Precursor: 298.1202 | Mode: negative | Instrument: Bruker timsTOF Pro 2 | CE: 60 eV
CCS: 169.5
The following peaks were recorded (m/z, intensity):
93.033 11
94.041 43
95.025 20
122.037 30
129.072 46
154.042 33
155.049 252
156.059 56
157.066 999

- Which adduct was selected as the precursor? [M-H]-
- Which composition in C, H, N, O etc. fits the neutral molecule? C16H17N3O3
- Inferred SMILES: O=C(O)Cn1cc(NC(=O)Cc2ccc3c(c2)CCC3)cn1
